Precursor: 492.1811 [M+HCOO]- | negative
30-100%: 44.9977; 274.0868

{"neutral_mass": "447.1828", "formula": "C22H29N3O5S", "precursor_ion": "C23H30N3O7S-", "fragments": "274.0868 C10H16N3O4S-", "smiles": "CCc1ccc(-c2ccc(C(=O)N(CC(=O)NC)CC3CCN(S(C)(=O)=O)C3)o2)cc1", "instrument": "Orbitrap ID-X", "collision_energy": "NCE 20"}
